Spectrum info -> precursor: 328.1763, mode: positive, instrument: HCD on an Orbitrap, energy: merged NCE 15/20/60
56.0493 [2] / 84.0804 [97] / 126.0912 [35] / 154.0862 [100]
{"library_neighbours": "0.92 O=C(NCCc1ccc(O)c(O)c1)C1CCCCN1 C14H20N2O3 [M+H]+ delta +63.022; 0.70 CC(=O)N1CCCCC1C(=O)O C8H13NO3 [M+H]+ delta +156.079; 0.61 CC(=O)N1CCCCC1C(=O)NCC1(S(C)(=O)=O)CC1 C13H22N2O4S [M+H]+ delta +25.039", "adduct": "[M+H]+", "candidate_formulas": "C17H21N5O2 (-1.5 ppm), C12H21F4N5O (+2.4 ppm), C16H25NO6 (+2.6 ppm), C14H27F2NO3S (+3.2 ppm), C11H27Cl2N7 (-4.5 ppm); 14 CHNOPSFCl formulas within 5 ppm", "formula": "C17H21N5O2", "fragments": "154.0862 C8H12NO2+, 126.0912 C7H12NO+, 84.0804 C5H10N+", "smiles": "CC(=O)N1CCCCC1C(=O)NCc1cccc(-n2cncn2)c1"}
